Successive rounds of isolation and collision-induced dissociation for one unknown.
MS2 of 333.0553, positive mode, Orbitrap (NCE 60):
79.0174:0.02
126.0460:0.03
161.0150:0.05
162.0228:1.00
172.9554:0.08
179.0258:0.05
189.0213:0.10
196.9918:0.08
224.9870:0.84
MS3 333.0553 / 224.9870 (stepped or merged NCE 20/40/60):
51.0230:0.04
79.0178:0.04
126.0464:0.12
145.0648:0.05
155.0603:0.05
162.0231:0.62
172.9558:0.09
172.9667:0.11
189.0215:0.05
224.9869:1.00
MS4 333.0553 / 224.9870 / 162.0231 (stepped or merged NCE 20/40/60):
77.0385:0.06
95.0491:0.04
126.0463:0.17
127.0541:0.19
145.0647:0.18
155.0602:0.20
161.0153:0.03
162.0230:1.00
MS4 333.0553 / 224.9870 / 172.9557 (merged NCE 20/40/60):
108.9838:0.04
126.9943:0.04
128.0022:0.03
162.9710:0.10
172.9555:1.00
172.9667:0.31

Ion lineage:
C17H15Cl2N2O+, minus C6H8N2 gives C11H7Cl2O+, minus CClO gives C10H7Cl+
C17H15Cl2N2O+, minus C6H8N2 gives C11H7Cl2O+, minus C4H4 gives C7H3Cl2O+
adduct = [M+H]+
formula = C17H14Cl2N2O
name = 1-[5-(3,5-dichlorophenyl)furan-2-yl]-N-(pyridin-2-ylmethyl)methanamine
smiles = Clc1cc(Cl)cc(-c2ccc(CNCc3ccccn3)o2)c1
